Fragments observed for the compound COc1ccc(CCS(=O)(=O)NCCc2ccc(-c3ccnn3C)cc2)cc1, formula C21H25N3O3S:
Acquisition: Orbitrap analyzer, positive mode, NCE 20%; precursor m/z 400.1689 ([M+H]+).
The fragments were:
135.0798(202) (C9H11O+);
400.1686(999) (C21H26N3O3S+)
